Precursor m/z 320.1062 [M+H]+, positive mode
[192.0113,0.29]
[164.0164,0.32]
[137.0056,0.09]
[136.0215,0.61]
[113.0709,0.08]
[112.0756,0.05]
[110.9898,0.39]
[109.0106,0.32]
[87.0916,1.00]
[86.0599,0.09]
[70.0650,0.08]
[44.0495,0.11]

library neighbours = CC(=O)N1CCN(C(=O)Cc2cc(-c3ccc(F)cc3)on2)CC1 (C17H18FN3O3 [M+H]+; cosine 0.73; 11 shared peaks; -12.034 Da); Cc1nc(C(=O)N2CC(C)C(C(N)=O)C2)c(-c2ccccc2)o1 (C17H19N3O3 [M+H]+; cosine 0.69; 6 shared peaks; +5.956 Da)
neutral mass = 319.0991
formula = C15H17N3O3S
groups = amide; piperazine; thiophene
smiles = CC(=O)N1CCN(C(=O)Cc2cc(-c3cccs3)on2)CC1
instrument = Orbitrap ID-X
collision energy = NCE 60%
